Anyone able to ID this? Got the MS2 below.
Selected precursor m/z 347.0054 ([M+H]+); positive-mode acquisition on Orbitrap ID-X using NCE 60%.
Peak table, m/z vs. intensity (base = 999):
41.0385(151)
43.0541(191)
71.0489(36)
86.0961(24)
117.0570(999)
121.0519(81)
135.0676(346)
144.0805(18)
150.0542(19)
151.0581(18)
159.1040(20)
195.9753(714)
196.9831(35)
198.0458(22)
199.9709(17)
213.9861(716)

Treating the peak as [M+H]+ leaves a neutral of 347.0054 - 1.0073 = 345.9981 Da.
Allowing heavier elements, C12H15BrN2O3S fits at -1.6 ppm (RDBE 6).
Fragment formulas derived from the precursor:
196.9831 C8H8BrN+, loss of C4H8NO3S
195.9753 C8H7BrN+, loss of C4H9NO3S
71.0489 C4H7O+, loss of C8H9BrN2O2S
43.0541 C3H7+, loss of C9H9BrN2O3S
41.0385 C3H5+, loss of C9H11BrN2O3S
Pieces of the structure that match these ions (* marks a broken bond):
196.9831 *c1cc2c(cc1Br)CCN2*
195.9753 *c1cc2c(cc1Br)CCN2*
71.0489 *C(=O)C(C)C
Output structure CC(C)C(=O)N1CCc2cc(Br)c(S(N)(=O)=O)cc21, formula C12H15BrN2O3S.
